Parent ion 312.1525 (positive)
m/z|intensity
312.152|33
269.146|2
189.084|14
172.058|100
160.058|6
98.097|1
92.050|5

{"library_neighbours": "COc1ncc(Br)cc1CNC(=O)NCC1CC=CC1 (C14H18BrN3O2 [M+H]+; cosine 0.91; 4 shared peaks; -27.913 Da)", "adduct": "[M+H]+", "candidate_formulas": "C15H19F2N3O2 (+2.2 ppm), C20H22ClN (+3.7 ppm), C15H22FN3OS (-4.9 ppm), C12H26ClN3O2S (+5.8 ppm), C18H18FN3O (+5.9 ppm); 26 CHNOPSFCl formulas within 10 ppm", "formula": "C15H19F2N3O2", "fragments": "189.084 C8H11F2N2O+, 172.058 C8H8F2NO+, 160.058 C7H8F2NO+, 92.050 C6H6N+", "smiles": "C#CC(NC(=O)NCc1cccnc1OCC(F)F)C(C)C", "name": "1-{[2-(2,2-difluoroethoxy)pyridin-3-yl]methyl}-3-(4-methylpent-1-yn-3-yl)urea", "instrument": "Bruker timsTOF Pro 2", "collision_energy": "20 eV", "ccs": "168.4"}
